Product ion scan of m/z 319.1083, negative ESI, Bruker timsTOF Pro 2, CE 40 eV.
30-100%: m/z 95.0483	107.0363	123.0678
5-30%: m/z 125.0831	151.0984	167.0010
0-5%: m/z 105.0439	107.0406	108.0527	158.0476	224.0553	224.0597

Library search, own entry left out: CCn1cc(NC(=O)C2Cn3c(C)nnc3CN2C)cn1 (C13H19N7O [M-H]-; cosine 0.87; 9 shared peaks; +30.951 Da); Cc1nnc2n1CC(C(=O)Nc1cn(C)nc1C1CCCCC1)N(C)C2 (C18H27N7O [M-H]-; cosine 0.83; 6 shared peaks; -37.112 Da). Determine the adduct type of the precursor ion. [M-H]-. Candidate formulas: C14H17ClN6O (+1.1 ppm), C10H18FN6O3P (-2.0 ppm), C9H19F3N4O3S (+8.1 ppm); 58 CHNOPSFCl formulas within 10 ppm. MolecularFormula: C14H17ClN6O. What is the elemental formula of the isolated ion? C14H16ClN6O-. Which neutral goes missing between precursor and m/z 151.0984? C7H5ClN2O. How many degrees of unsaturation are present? 9. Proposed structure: Cc1nnc2n1CC(C(=O)NCc1ccc(Cl)cn1)N(C)C2. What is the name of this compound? N-[(5-chloropyridin-2-yl)methyl]-3,7-dimethyl-5H,6H,7H,8H-[1,2,4]triazolo[4,3-a]pyrazine-6-carboxamide.
